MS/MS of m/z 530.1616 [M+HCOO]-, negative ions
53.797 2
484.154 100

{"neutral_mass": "485.1630", "formula": "C24H25ClFN5O3", "fragments": "484.154 C24H24ClFN5O3-", "class": "Organoheterocyclic compounds > Diazanaphthalenes > Benzodiazines", "groups": "amide; tertiary amine; aniline nitrogen; benzene ring; morpholine; pyrimidine; aryl fluoride", "name": "Canertinib", "smiles": "c1cc(Nc2ncnc3cc(OCCCN4CCOCC4)c(NC(=O)C=C)cc23)cc(Cl)c1F", "instrument": "Orbitrap ID-X", "collision_energy": "20% (normalized)"}
